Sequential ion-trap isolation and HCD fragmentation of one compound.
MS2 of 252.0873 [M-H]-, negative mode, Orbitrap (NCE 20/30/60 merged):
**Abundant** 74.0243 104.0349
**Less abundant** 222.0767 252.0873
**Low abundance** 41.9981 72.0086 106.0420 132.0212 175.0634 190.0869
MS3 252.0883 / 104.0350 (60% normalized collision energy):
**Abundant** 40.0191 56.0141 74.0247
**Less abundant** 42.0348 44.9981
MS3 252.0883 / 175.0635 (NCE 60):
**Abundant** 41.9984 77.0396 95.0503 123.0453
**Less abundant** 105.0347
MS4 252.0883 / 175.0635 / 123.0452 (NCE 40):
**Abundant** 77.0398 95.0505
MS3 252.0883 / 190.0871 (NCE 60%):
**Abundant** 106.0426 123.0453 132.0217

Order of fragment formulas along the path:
C12H14NO5-, minus C9H8O2 gives C3H6NO3-
C12H14NO5-, minus C2H5O3 gives C10H9NO2-
C12H14NO5-, minus CH2O3 gives C11H12NO2-
Formula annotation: C12H15NO5
Identify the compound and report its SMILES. c1(OC)ccc(CC(=O)NC(CO)C(=O)O)cc1
